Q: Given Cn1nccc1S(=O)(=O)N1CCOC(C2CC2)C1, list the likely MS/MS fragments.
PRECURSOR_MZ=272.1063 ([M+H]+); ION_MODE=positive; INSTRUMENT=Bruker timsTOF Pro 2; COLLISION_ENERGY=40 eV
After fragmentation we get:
(67.055,5%) C5H7+; (70.066,6%) C4H8N+; (79.055,4%) C6H7+; (80.050,3%) C5H6N+; (81.045,41%) C4H5N2+; (82.053,35%) C4H6N2+; (82.066,5%) C5H8N+; (83.061,100%) C4H7N2+; (94.065,5%) C6H8N+; (95.061,11%); (96.081,18%) C6H10N+; (97.040,23%); (108.081,5%) C7H10N+; (126.092,9%) C7H12NO+; (136.007,22%) C3H6NO3S+; (145.007,62%) C4H5N2O2S+; (147.023,7%) C4H7N2O2S+; (163.018,9%); (188.050,4%) C6H10N3O2S+; (272.107,21%) C11H18N3O3S+
